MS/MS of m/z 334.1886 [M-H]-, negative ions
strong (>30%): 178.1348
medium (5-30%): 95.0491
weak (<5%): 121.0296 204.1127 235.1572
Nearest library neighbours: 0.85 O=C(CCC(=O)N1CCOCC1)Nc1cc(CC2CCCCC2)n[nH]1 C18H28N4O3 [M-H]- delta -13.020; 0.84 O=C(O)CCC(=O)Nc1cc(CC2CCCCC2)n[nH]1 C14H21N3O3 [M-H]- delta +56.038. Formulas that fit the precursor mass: C16H25N5O3 (+0.4 ppm), C16H33NO2S2 (+1.8 ppm), C14H30N3O4P (-4.5 ppm), C16H28ClF2N3 (+5.7 ppm), C14H22FN9 (-7.0 ppm); 17 CHNOPSFCl formulas within 10 ppm. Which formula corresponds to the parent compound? C16H25N5O3. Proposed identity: N-({[3-(cyclohexylmethyl)-1H-pyrazol-5-yl]carbamoyl}methyl)-2-acetamidoacetamide. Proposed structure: CC(=O)NCC(=O)NCC(=O)Nc1cc(CC2CCCCC2)n[nH]1. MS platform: Bruker timsTOF Pro 2. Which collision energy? 60 eV. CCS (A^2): 194.8.
